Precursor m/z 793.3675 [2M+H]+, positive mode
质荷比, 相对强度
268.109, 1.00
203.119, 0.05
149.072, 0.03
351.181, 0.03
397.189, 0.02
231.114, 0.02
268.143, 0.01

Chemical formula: C21H24N4O4
Best-matching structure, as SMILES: C1CCCc2c(C(=O)Nc3cccc(C(=O)N4CCCCC4C(=O)O)c3)n[nH]c21
MS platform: Bruker timsTOF Pro 2
Energy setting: 60 eV
CCS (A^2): 293.1
